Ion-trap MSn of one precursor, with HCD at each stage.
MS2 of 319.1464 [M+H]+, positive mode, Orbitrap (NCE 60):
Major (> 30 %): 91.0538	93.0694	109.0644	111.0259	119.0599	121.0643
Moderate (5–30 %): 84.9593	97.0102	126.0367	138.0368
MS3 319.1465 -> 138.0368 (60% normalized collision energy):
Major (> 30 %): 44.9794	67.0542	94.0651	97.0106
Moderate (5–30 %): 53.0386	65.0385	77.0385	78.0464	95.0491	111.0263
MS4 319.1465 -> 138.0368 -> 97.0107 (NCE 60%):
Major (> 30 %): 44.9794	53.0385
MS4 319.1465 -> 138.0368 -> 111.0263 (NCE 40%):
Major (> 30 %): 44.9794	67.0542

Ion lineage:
C17H23N2O2S+ -(C10H15NO2)-> C7H8NS+ -(C2H3N)-> C5H5S+
C17H23N2O2S+ -(C10H15NO2)-> C7H8NS+ -(CHN)-> C6H7S+
1. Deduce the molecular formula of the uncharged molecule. C17H22N2O2S
2. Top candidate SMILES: Cc1ccccc1OCC(=O)NCC(c1cccs1)N(C)C
